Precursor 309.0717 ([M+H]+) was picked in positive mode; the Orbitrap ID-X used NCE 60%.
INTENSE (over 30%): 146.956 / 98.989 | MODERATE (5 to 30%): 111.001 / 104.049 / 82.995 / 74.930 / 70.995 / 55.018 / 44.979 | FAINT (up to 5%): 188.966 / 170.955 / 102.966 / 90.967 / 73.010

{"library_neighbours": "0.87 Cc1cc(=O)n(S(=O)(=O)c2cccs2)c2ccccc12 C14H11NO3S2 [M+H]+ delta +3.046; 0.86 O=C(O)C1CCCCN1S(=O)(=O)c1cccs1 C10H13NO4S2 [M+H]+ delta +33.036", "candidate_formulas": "C11H20ClF3S2 (-0.9 ppm), C9H16F4N2OS2 (+1.3 ppm), C14H16N2O2S2 (-2.9 ppm), C12H7F3N6O (+3.5 ppm), C8H12F4N2O6 (+4.1 ppm); 37 CHNOPSFCl formulas within 5 ppm", "formula": "C14H16N2O2S2", "fragments": "146.956 C4H3O2S2+; 104.049 C7H6N+; 82.995 C4H3S+", "rdbe": "8", "smiles": "CCCN=C(NS(=O)(=O)c1cccs1)c1ccccc1"}
